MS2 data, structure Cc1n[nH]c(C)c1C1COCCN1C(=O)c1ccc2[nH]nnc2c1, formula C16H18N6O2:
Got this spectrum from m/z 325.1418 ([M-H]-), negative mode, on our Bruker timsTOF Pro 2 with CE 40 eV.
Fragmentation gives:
Mass: 187.064; 157.053; 143.037; 117.034; 137.072; 131.048; 115.030
Intensity: 100; 58; 11; 7; 4; 3; 2
Ion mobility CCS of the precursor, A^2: 180.7
